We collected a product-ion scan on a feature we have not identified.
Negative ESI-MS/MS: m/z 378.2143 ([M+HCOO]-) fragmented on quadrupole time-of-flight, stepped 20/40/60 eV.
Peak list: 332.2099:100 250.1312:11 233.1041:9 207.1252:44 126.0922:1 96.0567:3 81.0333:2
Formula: C17H27N5O2
Smiles: C=CCC(CC)NC(=O)Nc1cnn(CC(=O)NC2CCCC2)c1
